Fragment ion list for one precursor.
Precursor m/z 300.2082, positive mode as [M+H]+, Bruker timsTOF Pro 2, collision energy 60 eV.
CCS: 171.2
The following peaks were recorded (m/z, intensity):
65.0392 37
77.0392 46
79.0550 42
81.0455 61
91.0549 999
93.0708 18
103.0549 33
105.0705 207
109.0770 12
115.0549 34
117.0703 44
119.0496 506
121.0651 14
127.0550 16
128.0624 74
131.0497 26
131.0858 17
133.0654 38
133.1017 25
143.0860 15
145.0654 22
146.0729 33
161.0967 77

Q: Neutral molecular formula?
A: C18H25N3O
Q: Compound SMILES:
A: CCn1nccc1CN(C)Cc1cccc2c1OC(C)(C)C2
